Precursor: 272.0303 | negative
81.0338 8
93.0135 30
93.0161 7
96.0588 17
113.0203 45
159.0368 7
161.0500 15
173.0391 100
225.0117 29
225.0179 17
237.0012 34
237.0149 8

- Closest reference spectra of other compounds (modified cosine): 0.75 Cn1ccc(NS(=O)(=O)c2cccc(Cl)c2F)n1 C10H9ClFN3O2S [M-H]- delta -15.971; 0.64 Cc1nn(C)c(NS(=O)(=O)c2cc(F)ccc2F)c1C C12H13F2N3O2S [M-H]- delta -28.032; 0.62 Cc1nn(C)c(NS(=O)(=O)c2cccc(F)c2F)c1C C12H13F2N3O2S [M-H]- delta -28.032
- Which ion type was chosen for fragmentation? [M-H]-
- Best-fit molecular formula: C10H9F2N3O2S
- Can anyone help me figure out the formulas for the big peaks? 237.0149 C10H6FN2O2S-; 237.0012 C9H4FN3O2S-; 113.0203 C6H3F2-
- Unsaturation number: 7
- What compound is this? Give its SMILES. Cn1ccc(NS(=O)(=O)c2ccc(F)cc2F)n1
- Chemical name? 2,4-difluoro-N-(1-methyl-1H-pyrazol-3-yl)benzene-1-sulfonamide
- Instrument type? Bruker timsTOF Pro 2
- Energy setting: 40 eV
- Collision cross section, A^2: 154.7
